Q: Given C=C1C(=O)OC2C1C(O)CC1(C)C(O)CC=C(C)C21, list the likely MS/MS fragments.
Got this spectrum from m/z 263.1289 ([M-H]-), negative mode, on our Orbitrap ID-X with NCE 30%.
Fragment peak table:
peak_mz = 201.1276 | intensity = 100; peak_mz = 219.1379 | intensity = 78; peak_mz = 263.1276 | intensity = 51; peak_mz = 190.0995 | intensity = 38
